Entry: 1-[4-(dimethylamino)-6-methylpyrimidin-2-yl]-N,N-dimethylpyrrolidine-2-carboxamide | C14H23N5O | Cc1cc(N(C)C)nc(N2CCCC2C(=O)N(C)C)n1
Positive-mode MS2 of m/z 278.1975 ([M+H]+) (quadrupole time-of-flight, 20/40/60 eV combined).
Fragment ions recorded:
peak_list = {95.0607: 4, 107.0606: 7, 109.0763: 4, 119.0605: 2, 136.0874: 10, 175.0981: 2, 190.1214: 5, 205.1454: 100, 233.1402: 32, 278.1980: 7}
